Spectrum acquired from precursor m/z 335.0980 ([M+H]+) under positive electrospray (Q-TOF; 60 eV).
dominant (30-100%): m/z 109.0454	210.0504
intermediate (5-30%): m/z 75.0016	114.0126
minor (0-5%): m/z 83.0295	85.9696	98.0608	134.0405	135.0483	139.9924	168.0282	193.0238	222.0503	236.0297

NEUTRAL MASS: 334.0900
FRAGMENTS: 210.0504 C9H9FN3S+, 193.0238 C9H6FN2S+, 109.0454 C7H6F+
DIAGNOSTIC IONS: 109.0454 = fluorobenzyl
FORMULA: C15H15FN4O2S
GROUPS: amide; lactam; benzene ring; aryl fluoride
SMILES: O=C(Nc1nnc(Cc2ccc(F)cc2)s1)C1CCC(=O)NC1
